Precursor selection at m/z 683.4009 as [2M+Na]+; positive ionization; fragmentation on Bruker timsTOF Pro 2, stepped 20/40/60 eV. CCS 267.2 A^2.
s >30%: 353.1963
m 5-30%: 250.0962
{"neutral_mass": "330.2056", "formula": "C18H26N4O2", "name": "1-[1-(2-cyanophenyl)piperidin-3-yl]-3-[(2S)-1-hydroxy-3-methylbutan-2-yl]urea", "smiles": "CC(C)C(CO)NC(=O)NC1CCCN(c2ccccc2C#N)C1"}
